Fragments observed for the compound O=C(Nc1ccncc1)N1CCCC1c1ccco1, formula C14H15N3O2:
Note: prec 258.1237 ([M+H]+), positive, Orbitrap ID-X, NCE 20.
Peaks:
DOMINANT, 30-100%:
121.0393 [C6H5N2O+]; 138.0910 [C8H12NO+]; 258.1239 [C14H16N3O2+]
INTERMEDIATE, 5-30%:
70.0647 [C4H8N+]; 95.0488 [C6H7O+]; 95.0600 [C5H7N2+]; 121.0645 [C8H9O+]; 164.0704 [C9H10NO2+]
MINOR, 0-5%:
93.0694 [C7H9+]; 96.0441 [C5H6NO+]; 103.0540 [C8H7+]; 136.0753 [C8H10NO+]
